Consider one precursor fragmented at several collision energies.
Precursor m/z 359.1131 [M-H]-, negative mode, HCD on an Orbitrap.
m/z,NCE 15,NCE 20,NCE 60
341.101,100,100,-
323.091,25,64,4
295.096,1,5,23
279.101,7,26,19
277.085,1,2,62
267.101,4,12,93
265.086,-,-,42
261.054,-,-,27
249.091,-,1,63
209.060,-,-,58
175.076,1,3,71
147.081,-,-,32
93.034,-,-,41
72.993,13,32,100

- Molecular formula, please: C19H20O7
- Class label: Benzenoids / Tetralins
- Compound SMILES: c12c(O)cccc1C(=O)C13OC1(C(O)CC1(O)CC(C)CC(=O)C13)C2O
